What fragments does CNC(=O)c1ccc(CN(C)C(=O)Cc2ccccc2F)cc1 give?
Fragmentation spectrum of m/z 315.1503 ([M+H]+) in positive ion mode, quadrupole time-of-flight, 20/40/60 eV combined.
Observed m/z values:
90.047 6; 91.055 7; 107.050 5; 118.042 5; 120.081 100; 148.076 50; 284.109 5; 315.151 45
